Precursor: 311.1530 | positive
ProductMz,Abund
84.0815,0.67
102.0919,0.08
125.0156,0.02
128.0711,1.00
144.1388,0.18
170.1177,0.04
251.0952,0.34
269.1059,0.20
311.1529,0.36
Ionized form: [M+H]+
Mass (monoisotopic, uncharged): 310.1448
Formulas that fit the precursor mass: C11H20F2N4O4 (+1.5 ppm), C16H23ClN2O2 (+3.0 ppm), C14H19FN4O3 (+5.2 ppm), C9H17F3N8O (-6.5 ppm), C9H19F5N4O2 (+9.4 ppm); 30 CHNOPSFCl formulas within 10 ppm
What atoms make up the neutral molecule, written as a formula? C16H23ClN2O2
Give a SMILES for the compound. CC(C)OC1CCCN(C(=O)NCc2ccccc2Cl)C1
Identify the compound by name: N-[(2-chlorophenyl)methyl]-3-(propan-2-yloxy)piperidine-1-carboxamide
MS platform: Bruker timsTOF Pro 2
Collision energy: 20 eV
Collision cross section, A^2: 168.7
